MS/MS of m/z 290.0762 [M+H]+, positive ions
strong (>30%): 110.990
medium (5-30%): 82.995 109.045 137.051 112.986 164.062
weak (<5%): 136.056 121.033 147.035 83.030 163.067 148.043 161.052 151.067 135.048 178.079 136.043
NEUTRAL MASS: 289.0685
FORMULA: C14H12FN3OS
FRAGMENTS: 164.062 C8H7FN3+, 136.056 C8H7FN+, 121.033 C7H4FN+, 109.045 C7H6F+, 82.995 C4H3S+
DIAGNOSTIC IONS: 109.045 = fluorobenzyl
RDBE: 10
SMILES: Cc1cc(F)ccc1NCc1noc(-c2cccs2)n1
NAME: 4-fluoro-2-methyl-N-{[5-(thiophen-2-yl)-1,2,4-oxadiazol-3-yl]methyl}aniline
INSTRUMENT: Bruker timsTOF Pro 2
COLLISION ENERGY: 60 eV
CCS: 163.8
